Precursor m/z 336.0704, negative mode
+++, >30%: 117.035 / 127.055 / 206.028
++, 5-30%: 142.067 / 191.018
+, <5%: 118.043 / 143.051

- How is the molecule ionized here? [M-H]-
- Possible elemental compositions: C17H9F2N5O (+0.5 ppm), C19H15NO3S (+1.2 ppm), C9H21FNO7PS (+4.9 ppm); 87 CHNOPSFCl formulas within 10 ppm
- From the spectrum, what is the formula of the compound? C19H15NO3S
- Key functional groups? sulfonamide, benzene ring, furan
- Any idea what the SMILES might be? O=S(=O)(NCc1cc2ccccc2o1)c1ccc2ccccc2c1
- Name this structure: N-[(1-benzofuran-2-yl)methyl]naphthalene-2-sulfonamide
- Instrument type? Bruker timsTOF Pro 2
- Which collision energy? 40 eV
- Collision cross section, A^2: 181.0
